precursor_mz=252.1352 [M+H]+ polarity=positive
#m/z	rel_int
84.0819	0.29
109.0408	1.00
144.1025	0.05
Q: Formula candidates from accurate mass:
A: C9H18FN3O4 (-0.8 ppm), C11H22ClNO3 (-3.6 ppm), C12H17N3O3 (+3.7 ppm), C10H19F2N3S (+4.6 ppm), C9H21N3O3S (-9.7 ppm); 9 CHNOPSFCl formulas within 10 ppm
Q: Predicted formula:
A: C12H17N3O3
Q: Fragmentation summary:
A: 144.1025 C7H14NO2+; 109.0408 C5H5N2O+; 84.0819 C5H10N+
Q: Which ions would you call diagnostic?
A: 84.0819 = tetrahydropyridinium (piperidine type)
Q: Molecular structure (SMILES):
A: Cc1c[nH]nc1C(=O)N1CCCCC1CC(=O)O
Q: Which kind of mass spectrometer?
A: Bruker timsTOF Pro 2
Q: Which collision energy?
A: 40 eV
